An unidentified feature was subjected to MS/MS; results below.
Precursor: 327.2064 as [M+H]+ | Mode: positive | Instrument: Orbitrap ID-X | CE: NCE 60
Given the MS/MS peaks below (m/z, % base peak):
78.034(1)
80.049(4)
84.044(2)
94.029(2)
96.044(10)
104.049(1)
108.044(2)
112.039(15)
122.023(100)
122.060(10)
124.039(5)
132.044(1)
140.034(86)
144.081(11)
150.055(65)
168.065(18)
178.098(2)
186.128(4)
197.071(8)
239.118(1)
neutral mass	326.1994
precursor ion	C20H27N2O2+
fragments	150.055 C8H8NO2+, 144.081 C10H10N+, 122.023 C6H4NO2+
formula	C20H26N2O2
rdbe	9
groups	amide, benzene ring, pyridine
name	N-(2,6-diisopropylphenyl)-2-ethoxynicotinamide
smiles	CCOc1ncccc1C(=O)Nc1c(C(C)C)cccc1C(C)C
